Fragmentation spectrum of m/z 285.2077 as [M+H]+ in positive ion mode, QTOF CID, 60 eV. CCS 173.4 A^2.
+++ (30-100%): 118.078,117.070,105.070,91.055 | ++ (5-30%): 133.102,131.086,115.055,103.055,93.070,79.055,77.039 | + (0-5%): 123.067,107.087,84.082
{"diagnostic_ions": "91.055 = benzyl/tropylium; 77.039 = phenyl", "formula": "C17H24N4", "groups": "tertiary amine, benzene ring, piperidine", "smiles": "CC(C)c1ccc(CN2CCCCC2c2nc[nH]n2)cc1", "name": "1-{[4-(propan-2-yl)phenyl]methyl}-2-(1H-1,2,4-triazol-3-yl)piperidine"}
